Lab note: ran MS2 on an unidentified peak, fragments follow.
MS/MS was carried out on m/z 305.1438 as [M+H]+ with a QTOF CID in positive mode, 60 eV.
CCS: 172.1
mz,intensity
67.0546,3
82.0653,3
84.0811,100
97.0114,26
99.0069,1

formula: C15H20N4OS
smiles: CN(Cc1ccsc1)C(=O)c1ccn(C2CCCNC2)n1
